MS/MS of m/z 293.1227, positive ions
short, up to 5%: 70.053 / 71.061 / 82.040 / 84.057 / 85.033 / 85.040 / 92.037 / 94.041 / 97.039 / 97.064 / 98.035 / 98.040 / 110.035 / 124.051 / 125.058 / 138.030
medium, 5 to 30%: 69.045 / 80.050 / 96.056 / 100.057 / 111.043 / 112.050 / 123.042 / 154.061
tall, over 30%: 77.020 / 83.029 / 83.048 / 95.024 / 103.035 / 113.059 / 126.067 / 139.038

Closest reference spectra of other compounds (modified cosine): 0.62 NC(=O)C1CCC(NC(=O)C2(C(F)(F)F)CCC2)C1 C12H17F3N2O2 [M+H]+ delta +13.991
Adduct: [M+H]+
Exact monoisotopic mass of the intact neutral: 292.1147
What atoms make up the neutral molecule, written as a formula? C11H15F3N4O2
Peak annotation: 126.067 C5H8N3O+, 103.035 C5H5F2+, 83.048 C5H7O+, 83.029 C5H4F+, 77.020 C3H3F2+
Assign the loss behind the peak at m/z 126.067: C6H8F3NO
Any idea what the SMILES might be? COc1nn(C)cc1NC(=O)NCC1CC1C(F)(F)F
Instrument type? Bruker timsTOF Pro 2
Which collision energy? 60 eV
Collision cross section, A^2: 164.7
